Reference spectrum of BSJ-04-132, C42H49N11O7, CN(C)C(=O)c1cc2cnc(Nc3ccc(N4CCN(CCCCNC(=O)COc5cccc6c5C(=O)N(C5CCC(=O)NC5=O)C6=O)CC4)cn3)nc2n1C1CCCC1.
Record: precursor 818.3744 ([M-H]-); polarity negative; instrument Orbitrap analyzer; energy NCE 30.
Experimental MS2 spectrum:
176.0352	4
230.0453	7
273.0506	100
717.3647	4
775.3694	3
